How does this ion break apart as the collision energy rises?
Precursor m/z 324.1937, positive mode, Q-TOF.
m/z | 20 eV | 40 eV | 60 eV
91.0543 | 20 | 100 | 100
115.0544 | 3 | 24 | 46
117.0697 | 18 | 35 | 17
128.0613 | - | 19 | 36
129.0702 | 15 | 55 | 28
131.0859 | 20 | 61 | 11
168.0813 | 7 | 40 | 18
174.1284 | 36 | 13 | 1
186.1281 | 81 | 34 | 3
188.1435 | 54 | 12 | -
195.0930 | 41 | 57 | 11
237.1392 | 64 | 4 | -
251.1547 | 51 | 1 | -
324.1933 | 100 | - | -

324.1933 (C17H22N7+) is most intense at low collision energy but is overtaken by 91.0543 (C7H7+) at high collision energy.
- What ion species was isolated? [M+H]+
- Assign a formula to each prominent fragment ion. 188.1435 C13H18N+, 186.1281 C13H16N+, 174.1284 C12H16N+, 168.0813 C12H10N+, 131.0859 C10H11+, 129.0702 C10H9+, 128.0613 C10H8+, 117.0697 C9H9+
- Best-fit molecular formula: C17H21N7
- Inferred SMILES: CN1CCCC(CNc2ccc3nnnn3n2)C1c1ccccc1
